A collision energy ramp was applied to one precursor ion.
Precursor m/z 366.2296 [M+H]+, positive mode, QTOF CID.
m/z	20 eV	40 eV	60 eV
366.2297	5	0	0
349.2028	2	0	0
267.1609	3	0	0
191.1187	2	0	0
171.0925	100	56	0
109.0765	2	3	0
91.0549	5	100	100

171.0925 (C11H11N2+) dominates at low energy and 91.0549 (C7H7+) at high energy.
Q: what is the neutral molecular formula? C21H27N5O. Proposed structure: CCn1cc(C2OCCCC2NCc2cnn(Cc3ccccc3)c2)cn1.
